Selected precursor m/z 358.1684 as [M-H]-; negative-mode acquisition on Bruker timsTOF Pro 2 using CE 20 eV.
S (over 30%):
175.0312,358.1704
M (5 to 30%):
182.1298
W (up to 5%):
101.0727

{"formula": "C18H22FN5O2", "smiles": "C12CN(C(=O)NCc3ccc(C#N)c(F)c3)CCC1N(C(C)C)C(=O)N2"}
